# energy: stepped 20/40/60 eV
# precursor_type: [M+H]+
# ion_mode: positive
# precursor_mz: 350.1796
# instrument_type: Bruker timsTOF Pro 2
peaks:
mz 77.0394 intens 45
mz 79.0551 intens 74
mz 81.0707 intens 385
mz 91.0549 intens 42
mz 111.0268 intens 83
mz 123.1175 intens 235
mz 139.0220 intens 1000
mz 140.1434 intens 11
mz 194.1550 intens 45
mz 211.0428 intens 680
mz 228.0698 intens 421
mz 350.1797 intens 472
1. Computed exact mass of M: 349.1712
2. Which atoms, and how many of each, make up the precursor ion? C19H28NO3S+
3. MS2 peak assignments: 228.0698 C10H14NO3S+; 211.0428 C10H11O3S+; 139.0220 C7H7OS+
4. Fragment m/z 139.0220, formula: C7H7OS+
5. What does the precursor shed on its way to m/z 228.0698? C9H14
6. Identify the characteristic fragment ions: 77.0394 = phenyl
7. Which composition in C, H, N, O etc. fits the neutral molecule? C19H27NO3S
8. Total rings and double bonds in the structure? 7
9. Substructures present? amide; benzene ring
10. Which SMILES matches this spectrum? Cc1ccc(S(=O)(=O)CCC(=O)NC(C)C2CC3CCC2C3)cc1
